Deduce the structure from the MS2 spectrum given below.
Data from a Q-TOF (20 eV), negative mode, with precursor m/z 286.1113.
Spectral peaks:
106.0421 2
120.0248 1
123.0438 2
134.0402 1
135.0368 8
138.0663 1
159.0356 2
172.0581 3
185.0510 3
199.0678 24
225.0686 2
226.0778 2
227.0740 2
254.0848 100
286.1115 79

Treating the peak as [M-H]- leaves a neutral of 286.1113 + 1.0073 = 287.1186 Da.
Taking C14H14FN5O from the 28 candidates at 10 ppm (+1.2 ppm error, RDBE 10).
Fragment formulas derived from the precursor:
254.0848 C13H9FN5-, loss of methanol (CH4O)
199.0678 C12H8FN2-, loss of C2H5N3O
185.0510 C11H6FN2-, loss of C3H7N3O
135.0368 C7H4FN2-, loss of C7H9N3O
So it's COC1CN(c2cccc(F)c2C#N)CC1c1c[nH]nn1, which fits C14H14FN5O.
